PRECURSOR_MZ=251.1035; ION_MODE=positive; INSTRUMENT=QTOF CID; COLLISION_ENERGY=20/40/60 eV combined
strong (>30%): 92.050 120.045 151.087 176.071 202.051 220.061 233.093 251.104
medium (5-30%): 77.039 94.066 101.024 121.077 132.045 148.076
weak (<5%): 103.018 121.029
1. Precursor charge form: [M+H]+
2. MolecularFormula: C12H14N2O4
3. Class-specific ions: 77.039 = phenyl
4. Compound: 3-{[4-(methylcarbamoyl)phenyl]carbamoyl}propanoic acid
5. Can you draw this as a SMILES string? CNC(=O)c1ccc(NC(=O)CCC(=O)O)cc1
